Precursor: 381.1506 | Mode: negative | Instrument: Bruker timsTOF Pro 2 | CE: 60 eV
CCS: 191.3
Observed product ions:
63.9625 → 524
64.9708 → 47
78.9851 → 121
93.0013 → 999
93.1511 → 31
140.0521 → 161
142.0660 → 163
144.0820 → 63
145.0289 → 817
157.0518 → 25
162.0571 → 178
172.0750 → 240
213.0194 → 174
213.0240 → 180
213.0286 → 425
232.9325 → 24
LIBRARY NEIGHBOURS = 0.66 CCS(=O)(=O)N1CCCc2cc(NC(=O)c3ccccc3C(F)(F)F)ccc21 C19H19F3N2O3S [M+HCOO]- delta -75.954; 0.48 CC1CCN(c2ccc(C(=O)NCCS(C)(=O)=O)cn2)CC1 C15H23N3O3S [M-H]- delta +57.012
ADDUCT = [M+HCOO]-
CANDIDATE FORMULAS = C16H29ClO3S (-0.6 ppm), C10H24N8OS2 (+2.8 ppm), C17H21F5O (+3.4 ppm), C17H24N2O3S (+4.9 ppm), C10H18F6N6 (+8.0 ppm); 47 CHNOPSFCl formulas within 10 ppm
FORMULA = C17H24N2O3S
FRAGMENTS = 172.0750 C11H10NO-, 144.0820 C10H10N-, 142.0660 C10H8N-, 140.0521 C10H6N-, 93.0013 C2H5O2S-, 78.9851 CH3O2S-, 64.9708 HO2S-, 63.9625 O2S-
SMILES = CC1C(C)S(=O)(=O)CCN1C(=O)NCc1ccc2c(c1)CCC2
NAME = N-[(2,3-dihydro-1H-inden-5-yl)methyl]-2,3-dimethyl-1,1-dioxo-1lambda6-thiomorpholine-4-carboxamide
